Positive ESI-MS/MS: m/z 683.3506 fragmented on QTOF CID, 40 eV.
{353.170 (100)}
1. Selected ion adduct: [2M+Na]+
2. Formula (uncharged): C16H22N6O2
